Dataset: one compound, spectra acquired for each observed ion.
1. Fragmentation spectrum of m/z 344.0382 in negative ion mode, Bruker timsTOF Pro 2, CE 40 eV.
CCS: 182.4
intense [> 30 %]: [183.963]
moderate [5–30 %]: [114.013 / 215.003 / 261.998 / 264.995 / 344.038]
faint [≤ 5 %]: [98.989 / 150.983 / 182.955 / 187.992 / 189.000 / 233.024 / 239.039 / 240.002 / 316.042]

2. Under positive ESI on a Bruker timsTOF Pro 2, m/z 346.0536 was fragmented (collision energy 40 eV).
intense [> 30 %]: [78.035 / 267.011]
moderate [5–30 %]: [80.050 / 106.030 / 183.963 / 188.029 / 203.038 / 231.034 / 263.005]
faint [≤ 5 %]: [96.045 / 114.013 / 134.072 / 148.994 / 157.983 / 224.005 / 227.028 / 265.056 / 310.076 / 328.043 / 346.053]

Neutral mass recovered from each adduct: 345.0455 from 344.0382 as [M-H]-, 345.0463 from 346.0536 as [M+H]+.
formula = C15H12ClN5OS
fragments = from the [M-H]- precursor, 264.995 C10H6ClN4OS-, 215.003 C9H3N4OS-, 183.963 C7H3ClNOS-, 114.013 C3H4N3S-
smiles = Cn1cnnc1Sc1ccc(NC(=O)c2ccccn2)cc1Cl
